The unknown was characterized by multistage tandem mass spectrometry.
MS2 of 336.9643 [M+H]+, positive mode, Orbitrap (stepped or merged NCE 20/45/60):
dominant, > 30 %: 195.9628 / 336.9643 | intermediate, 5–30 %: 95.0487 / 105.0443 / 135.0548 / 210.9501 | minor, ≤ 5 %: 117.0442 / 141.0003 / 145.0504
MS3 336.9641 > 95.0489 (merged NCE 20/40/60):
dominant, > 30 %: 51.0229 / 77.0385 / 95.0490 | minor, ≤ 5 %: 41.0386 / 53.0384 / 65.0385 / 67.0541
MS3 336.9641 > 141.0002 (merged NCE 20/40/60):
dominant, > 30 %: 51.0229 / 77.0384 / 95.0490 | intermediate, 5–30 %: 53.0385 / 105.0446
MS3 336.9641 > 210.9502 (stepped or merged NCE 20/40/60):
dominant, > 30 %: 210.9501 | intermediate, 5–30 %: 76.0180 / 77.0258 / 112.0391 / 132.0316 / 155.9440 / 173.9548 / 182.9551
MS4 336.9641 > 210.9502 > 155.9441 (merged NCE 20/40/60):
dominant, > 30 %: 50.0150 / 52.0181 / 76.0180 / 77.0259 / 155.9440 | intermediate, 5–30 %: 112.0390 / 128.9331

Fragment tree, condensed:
C13H10BrN2O2S+ -(C7H5BrN2)-> C6H5O2S+
1. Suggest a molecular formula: C13H9BrN2O2S
2. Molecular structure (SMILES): O=S(=O)(c1ccccc1)n1ccc2cc(Br)cnc21
